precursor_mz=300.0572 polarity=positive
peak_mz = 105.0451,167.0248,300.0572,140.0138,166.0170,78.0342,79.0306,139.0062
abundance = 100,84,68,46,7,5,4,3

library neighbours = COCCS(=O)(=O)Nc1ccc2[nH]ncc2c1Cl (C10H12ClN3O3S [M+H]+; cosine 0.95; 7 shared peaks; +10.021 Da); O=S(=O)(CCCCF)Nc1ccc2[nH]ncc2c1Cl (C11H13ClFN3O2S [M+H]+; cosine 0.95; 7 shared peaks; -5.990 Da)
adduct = [M+H]+
formula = C12H14ClN3O2S
fragments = 166.0170 C7H5ClN3+
rdbe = 7
smiles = C=CCCCS(=O)(=O)Nc1ccc2[nH]ncc2c1Cl
instrument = Bruker timsTOF Pro 2
collision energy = stepped 20/40/60 eV
ccs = 175.5
